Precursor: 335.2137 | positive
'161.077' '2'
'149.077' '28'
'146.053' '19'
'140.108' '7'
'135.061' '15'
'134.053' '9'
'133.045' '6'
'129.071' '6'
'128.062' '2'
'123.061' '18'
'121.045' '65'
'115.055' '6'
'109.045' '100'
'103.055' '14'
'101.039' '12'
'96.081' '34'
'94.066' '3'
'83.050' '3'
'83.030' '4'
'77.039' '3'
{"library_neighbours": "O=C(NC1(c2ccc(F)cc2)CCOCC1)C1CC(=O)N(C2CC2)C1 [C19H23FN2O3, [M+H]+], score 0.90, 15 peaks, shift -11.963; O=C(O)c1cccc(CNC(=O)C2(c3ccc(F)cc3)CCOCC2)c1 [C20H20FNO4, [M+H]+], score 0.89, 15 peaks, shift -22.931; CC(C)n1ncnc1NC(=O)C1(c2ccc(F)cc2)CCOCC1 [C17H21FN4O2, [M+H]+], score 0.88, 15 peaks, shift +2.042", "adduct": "[M+H]+", "neutral_mass": "334.2057", "candidate_formulas": "C19H27FN2O2 (+2.3 ppm), C17H32FO3P (-2.7 ppm), C22H26N2O (+5.7 ppm); 22 CHNOPSFCl formulas within 10 ppm", "formula": "C19H27FN2O2", "smiles": "CN1CCC(CC(=O)NC2(c3ccc(F)cc3)CCOCC2)CC1", "instrument": "Bruker timsTOF Pro 2", "collision_energy": "60 eV", "ccs": "176.3"}
